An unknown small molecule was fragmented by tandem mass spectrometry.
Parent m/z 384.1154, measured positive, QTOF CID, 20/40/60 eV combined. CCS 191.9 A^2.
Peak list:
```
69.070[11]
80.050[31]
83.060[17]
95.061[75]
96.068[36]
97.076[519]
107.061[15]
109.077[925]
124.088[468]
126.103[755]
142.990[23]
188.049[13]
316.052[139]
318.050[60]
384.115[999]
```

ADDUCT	[M+H]+
PRECURSOR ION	C17H23ClN3O3S+
FORMULA	C17H22ClN3O3S
RDBE	8
GROUPS	sulfonamide; benzene ring; pyrazole; aryl chloride
SMILES	c1cc(OCC2CCC2)c(S(=O)(=O)NCc2cc(C)nn2C)cc1Cl
